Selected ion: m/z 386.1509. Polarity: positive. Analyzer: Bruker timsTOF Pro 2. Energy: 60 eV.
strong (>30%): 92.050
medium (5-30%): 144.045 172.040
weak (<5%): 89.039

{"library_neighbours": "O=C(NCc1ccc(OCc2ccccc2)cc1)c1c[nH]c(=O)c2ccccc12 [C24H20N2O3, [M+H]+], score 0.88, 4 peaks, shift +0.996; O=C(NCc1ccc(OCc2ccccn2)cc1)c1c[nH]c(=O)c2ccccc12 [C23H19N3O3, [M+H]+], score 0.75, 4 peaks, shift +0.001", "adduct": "[M+H]+", "candidate_formulas": "C8H20F5N9OS (+1.2 ppm), C23H19N3O3 (+2.5 ppm), C13H17F2N9O3 (+3.6 ppm), C13H25F2N5O2S2 (+4.8 ppm); 105 CHNOPSFCl formulas within 10 ppm", "formula": "C23H19N3O3", "smiles": "O=C(NCc1ccc(OCc2cccnc2)cc1)c1c[nH]c(=O)c2ccccc12"}
